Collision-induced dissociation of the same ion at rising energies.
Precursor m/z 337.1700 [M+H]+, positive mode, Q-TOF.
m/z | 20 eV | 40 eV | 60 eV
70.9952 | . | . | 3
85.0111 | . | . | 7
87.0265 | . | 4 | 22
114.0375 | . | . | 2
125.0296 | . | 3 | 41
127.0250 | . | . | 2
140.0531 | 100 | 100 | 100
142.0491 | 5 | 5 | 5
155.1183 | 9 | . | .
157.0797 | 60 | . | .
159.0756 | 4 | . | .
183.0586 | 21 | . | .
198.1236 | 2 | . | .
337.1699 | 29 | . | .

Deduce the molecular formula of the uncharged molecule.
C16H24N4O2S
Write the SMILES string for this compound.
CCc1cnc(C(C)NC(=O)NCC2CC(=O)N(C3CC3)C2)s1
